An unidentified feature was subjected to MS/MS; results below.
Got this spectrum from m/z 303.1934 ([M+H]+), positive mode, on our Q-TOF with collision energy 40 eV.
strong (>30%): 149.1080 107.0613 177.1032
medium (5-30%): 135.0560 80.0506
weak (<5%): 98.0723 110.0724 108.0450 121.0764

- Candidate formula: C15H22N6O
- What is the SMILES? CCCn1ncc(C(=O)NCc2nnc(C)n2C)c1C1CC1
